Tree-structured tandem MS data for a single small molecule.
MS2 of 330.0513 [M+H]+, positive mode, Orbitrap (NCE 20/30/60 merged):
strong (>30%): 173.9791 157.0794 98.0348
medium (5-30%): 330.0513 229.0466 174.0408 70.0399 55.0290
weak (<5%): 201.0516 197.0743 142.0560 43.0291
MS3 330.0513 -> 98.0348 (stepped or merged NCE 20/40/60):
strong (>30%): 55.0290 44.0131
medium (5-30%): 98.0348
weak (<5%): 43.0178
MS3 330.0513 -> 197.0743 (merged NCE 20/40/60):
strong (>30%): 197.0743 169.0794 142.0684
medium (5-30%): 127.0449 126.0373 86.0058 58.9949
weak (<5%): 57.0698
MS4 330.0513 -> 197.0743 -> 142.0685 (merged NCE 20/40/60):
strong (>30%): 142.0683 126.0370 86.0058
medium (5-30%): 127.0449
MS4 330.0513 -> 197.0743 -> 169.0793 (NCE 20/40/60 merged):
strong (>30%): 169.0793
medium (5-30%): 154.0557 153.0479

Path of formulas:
C11H16N5OS3+ -(C2H3N3S2)-> C9H13N2OS+ -(C2HNO)-> C7H12NS+
C11H16N5OS3+ -(C2H3N3S2)-> C9H13N2OS+ -(CO)-> C8H13N2S+
Q: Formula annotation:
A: C11H15N5OS3
Q: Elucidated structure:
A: CC(C)(C)c1csc(NC(=O)CSc2nnc(N)s2)n1
